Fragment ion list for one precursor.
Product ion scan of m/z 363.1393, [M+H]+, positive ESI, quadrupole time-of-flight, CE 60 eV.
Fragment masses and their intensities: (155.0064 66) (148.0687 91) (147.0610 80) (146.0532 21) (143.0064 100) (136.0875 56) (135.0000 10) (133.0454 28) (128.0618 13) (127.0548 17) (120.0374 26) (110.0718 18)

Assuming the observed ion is [M+H]+, M is 363.1393 - 1.0073 = 362.1320 Da.
formula_candidates=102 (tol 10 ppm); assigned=C18H20ClFN4O; error=+2.9 ppm; rdbe=10
Subformula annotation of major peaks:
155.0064 C8H5ClF+, loss of C10H16N4O
148.0687 C10H9F+, loss of C8H12ClN4O
147.0610 C10H8F+, loss of C8H13ClN4O
146.0532 C10H7F+, loss of C8H14ClN4O
143.0064 C7H5ClF+, loss of C11H16N4O
136.0875 C7H10N3+, loss of C11H11ClFNO
133.0454 C9H6F+, loss of C9H15ClN4O
120.0374 C8H5F+, loss of C10H16ClN4O
110.0718 C5H8N3+, loss of C13H13ClFNO
We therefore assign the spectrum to Cc1nnc2n1CC(C(=O)NCC1(c3ccc(F)cc3Cl)CC1)CC2, a compound of formula C18H20ClFN4O.
Spatial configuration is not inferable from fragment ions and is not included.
